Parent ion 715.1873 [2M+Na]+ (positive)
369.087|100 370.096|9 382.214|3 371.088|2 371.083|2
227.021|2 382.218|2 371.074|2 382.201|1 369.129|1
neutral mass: 346.0987
formula: C17H18N2O4S
smiles: O=C(O)CC1(NC(=O)c2cc(-c3ccccc3)ns2)CCOCC1
instrument: Bruker timsTOF Pro 2
collision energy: 40 eV
ccs: 257.6
